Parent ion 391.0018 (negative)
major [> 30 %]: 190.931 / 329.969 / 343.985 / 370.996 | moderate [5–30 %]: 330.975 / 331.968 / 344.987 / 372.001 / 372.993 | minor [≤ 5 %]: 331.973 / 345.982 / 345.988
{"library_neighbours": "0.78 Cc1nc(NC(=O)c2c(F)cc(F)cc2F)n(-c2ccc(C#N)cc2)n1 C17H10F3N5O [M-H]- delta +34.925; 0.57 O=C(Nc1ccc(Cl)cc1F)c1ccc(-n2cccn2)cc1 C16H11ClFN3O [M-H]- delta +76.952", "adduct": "[M-H]-", "neutral_mass": "392.0084", "formula": "C16H11BrF2N4O", "precursor_ion": "C16H10BrF2N4O-", "smiles": "Cc1nc(NC(=O)c2c(F)cc(Br)cc2F)n(-c2ccccc2)n1", "instrument": "Bruker timsTOF Pro 2", "collision_energy": "20 eV", "ccs": "179.2"}
